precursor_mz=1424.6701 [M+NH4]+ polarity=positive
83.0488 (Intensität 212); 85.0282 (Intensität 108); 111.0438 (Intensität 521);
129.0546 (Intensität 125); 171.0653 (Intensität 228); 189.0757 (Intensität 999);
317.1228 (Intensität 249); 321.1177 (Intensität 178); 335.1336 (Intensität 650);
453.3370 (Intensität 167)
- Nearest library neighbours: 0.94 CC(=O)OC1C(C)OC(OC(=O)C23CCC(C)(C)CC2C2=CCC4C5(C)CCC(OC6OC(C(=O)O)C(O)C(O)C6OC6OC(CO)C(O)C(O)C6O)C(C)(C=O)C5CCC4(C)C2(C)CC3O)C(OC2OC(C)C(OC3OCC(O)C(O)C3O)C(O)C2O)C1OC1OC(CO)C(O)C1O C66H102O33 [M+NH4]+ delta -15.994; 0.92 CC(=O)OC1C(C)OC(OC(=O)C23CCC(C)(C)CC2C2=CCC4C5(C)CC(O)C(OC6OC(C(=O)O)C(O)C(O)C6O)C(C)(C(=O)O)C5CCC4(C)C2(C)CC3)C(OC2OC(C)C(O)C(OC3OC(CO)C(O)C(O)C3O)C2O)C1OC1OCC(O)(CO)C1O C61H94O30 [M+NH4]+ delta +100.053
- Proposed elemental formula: C66H102O32
- Unsaturation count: 16
- Compound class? Lipids and lipid-like molecules > Prenol lipids > Terpene glycosides
- Natural-product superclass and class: Terpenoids / Triterpenoids / Oleanane triterpenoids
- Does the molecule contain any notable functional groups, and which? carboxylic acid; ester; aldehyde; alcohol; glycoside
- Best-matching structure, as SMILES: CC(=O)OC1C(C)OC(OC(=O)C23CCC(C)(C)CC2C2=CCC4C5(C)CCC(OC6OC(C(=O)O)C(O)C(O)C6OC6OC(CO)C(O)C(O)C6O)C(C)(C=O)C5CCC4(C)C2(C)CC3)C(OC2OC(C)C(OC3OCC(O)C(O)C3O)C(O)C2O)C1OC1OC(CO)C(O)C1O
- Organism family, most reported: Caryophyllaceae
- MS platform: Orbitrap ID-X
- Which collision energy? NCE 15/20/60 merged
